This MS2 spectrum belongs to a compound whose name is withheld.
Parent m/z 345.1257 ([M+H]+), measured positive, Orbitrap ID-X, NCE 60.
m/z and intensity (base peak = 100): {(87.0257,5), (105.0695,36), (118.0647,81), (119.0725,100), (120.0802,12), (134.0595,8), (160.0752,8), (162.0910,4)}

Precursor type [M+H]+; M(neutral) = 345.1257 - 1.0073 = 344.1184 Da.
Of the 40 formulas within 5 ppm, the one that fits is C18H20N2O3S (-3.0 ppm, RDBE 10).
Assign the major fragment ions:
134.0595 C8H8NO+, loss of C10H13NO2S
120.0802 C8H10N+, loss of C10H11NO3S
119.0725 C8H9N+, loss of C10H12NO3S
118.0647 C8H8N+, loss of C10H13NO3S
105.0695 C8H9+, loss of C10H12N2O3S
Bond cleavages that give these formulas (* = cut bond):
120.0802 *NC(C)c1ccccc1
119.0725 *NC(C)c1ccccc1
118.0647 *NC(C)c1ccccc1
105.0695 *C(C)c1ccccc1
Verdict: 1-acetyl-N-(1-phenylethyl)-5-indolinesulfonamide, formula C18H20N2O3S, SMILES CC(NS(=O)(=O)c1ccc2c(c1)CCN2C(C)=O)c1ccccc1.
The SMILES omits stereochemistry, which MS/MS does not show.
